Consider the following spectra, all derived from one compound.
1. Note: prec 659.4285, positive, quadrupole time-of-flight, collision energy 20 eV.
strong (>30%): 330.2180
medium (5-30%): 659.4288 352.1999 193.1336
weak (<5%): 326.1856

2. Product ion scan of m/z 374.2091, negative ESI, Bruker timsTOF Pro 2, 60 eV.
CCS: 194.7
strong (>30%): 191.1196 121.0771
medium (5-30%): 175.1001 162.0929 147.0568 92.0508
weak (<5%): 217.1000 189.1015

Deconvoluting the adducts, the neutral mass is 329.2106 from 659.4285 as [2M+H]+, 329.2109 from 374.2091 as [M+HCOO]-.
Neutral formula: C19H27N3O2. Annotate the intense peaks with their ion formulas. from the [2M+H]+ precursor, 330.2180 C19H28N3O2+; 193.1336 C11H17N2O+. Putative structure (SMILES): CC(C)C(=O)Nc1cccc(CNC(=O)NCC2CC=CCC2)c1.
